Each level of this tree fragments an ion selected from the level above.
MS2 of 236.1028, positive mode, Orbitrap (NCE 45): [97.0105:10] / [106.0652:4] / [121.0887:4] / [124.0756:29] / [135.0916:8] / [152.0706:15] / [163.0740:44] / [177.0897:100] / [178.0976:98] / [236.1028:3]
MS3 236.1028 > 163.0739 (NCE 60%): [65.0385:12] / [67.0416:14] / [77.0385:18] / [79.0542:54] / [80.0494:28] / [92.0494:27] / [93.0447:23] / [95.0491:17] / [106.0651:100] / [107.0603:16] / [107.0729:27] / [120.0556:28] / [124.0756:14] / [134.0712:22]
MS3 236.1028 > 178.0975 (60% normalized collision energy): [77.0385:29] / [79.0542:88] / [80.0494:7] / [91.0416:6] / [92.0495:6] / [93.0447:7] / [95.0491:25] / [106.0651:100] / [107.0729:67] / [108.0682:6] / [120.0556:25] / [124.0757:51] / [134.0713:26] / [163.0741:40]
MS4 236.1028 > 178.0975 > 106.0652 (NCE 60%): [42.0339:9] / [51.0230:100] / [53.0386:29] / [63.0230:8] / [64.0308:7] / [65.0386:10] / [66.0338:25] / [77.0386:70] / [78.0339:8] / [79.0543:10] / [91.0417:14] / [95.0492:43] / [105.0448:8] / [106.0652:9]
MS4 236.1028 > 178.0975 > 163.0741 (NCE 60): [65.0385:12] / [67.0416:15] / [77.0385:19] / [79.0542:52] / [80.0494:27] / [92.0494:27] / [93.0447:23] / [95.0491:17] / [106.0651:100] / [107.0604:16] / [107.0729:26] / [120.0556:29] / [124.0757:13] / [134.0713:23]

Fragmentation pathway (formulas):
C11H14N3O3+ -(C3H5O2)-> C8H9N3O+
C11H14N3O3+ -(C2H2O2)-> C9H12N3O+ -(CH3)-> C8H9N3O+
{"adduct": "[M+H]+", "formula": "C11H13N3O3", "smiles": "C(Oc1nn(C)c2nc(C)cc(C)c12)C(=O)O", "name": "2-({1,4,6-trimethyl-1H-pyrazolo[3,4-b]pyridin-3-yl}oxy)acetic acid"}
